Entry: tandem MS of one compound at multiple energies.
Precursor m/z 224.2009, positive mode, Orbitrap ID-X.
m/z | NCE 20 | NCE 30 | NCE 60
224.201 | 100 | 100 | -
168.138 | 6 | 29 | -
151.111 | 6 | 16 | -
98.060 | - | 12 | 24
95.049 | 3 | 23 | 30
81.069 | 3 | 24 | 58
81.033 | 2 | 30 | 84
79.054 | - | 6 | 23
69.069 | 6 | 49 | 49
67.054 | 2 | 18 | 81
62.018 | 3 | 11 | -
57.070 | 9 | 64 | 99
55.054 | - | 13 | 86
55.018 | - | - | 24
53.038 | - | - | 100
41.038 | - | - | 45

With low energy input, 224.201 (C14H26NO+) is the prominent product ion; with high energy input, 53.038 (C4H5+) is.
Adduct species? [M+H]+
Which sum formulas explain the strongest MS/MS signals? 168.138 C10H18NO+, 151.111 C10H15O+, 98.060 C5H8NO+, 95.049 C6H7O+, 81.069 C6H9+, 81.033 C5H5O+, 79.054 C6H7+, 69.069 C5H9+
Assigned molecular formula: C14H25NO
What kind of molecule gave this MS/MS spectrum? Fatty Acyls
Structure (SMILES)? O=C(C=CC=CCCCCC)NCC(C)C
Exam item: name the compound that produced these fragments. Pellitorine
